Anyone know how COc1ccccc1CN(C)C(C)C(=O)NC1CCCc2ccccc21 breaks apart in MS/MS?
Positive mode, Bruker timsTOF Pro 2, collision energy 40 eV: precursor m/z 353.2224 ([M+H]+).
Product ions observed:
Peak m/z = 121.065, 91.055, 93.070, 131.086
Abund = 100, 81, 15, 6
ann = C8H9O+, C7H7+, C7H9+, C10H11+
CCS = 190.0
